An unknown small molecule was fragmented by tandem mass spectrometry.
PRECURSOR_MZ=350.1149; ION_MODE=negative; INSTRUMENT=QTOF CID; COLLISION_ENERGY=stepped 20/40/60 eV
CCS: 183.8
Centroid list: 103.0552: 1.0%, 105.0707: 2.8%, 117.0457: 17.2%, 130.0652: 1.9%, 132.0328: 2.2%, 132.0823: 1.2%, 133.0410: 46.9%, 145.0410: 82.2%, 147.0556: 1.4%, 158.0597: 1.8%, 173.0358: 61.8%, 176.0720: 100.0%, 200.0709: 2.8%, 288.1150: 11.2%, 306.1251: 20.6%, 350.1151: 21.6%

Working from [M-H]-: M = 350.1149 + 1.0073 = 351.1222 Da.
There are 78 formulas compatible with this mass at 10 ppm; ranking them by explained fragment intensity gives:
C19H17N3O4 +0.8 ppm, 98%
C12H17N9O2S -1.2 ppm, 96%
C16H18FN3O5 -2.5 ppm, 92%
C19H17N3O4 is favoured by the fragmentation data (+0.8 ppm; RDBE 13).
The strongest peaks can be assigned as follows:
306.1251 C18H16N3O2-, loss of carbon dioxide (CO2)
288.1150 C18H14N3O-, loss of CH2O3
176.0720 C10H10NO2-, loss of C9H6N2O2
173.0358 C9H5N2O2-, loss of C10H11NO2
145.0410 C8H5N2O-, loss of C11H11NO3
133.0410 C7H5N2O-, loss of C12H11NO3
117.0457 C7H5N2-, loss of C12H11NO4
Substructures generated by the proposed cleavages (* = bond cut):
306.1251 *C1Cc2ccccc2CN1C(=O)Cn1c(=O)[nH]c2ccccc21
176.0720 *N1Cc2ccccc2CC1C(=O)O
173.0358 *C(=O)Cn1c(=O)[nH]c2ccccc21
145.0410 *Cn1c(=O)[nH]c2ccccc21
Our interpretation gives 2-[2-(2-oxo-2,3-dihydro-1H-1,3-benzodiazol-1-yl)acetyl]-1,2,3,4-tetrahydroisoquinoline-3-carboxylic acid (C19H17N3O4): O=C(O)C1Cc2ccccc2CN1C(=O)Cn1c(=O)[nH]c2ccccc21
